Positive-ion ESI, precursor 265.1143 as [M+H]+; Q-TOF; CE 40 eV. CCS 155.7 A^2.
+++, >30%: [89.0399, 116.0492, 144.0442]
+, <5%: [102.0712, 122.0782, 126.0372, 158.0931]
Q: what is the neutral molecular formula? C14H14F2N2O
Common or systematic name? N-cyclopropyl-N-(2,2-difluoroethyl)-1H-indole-2-carboxamide
Elucidated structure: O=C(c1cc2ccccc2[nH]1)N(CC(F)F)C1CC1
